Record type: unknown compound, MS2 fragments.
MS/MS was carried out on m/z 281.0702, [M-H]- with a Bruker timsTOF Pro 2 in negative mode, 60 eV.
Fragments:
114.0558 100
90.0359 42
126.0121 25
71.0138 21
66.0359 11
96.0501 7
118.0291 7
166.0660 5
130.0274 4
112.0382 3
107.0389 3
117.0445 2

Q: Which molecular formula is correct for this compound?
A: C13H15ClN2O3
Q: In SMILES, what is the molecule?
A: O=C(CNc1ccccc1Cl)NC1CC(C(=O)O)C1
